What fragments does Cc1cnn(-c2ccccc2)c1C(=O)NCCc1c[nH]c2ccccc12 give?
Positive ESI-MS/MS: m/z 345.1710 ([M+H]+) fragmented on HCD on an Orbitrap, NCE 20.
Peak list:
high (> 30 %) at m/z 185.0711 [C11H9N2O+].
mid (5–30 %) at m/z 144.0809 [C10H10N+] 345.1714 [C21H21N4O+].
